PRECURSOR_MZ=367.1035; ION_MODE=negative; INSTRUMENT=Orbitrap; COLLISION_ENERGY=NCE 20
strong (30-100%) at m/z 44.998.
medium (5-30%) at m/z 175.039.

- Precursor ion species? [M+HCOO]-
- What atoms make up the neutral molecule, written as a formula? C16H18O7
- What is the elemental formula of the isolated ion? C17H19O9-
- Interpreted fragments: 44.998 CHO2-
- Assigned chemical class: Coumarin glycosides
- Functional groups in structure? alcohol; glycoside; benzene ring
- Structural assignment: Cc1cc(=O)oc2cc(OC3OC(C)C(O)C(O)C3O)ccc12
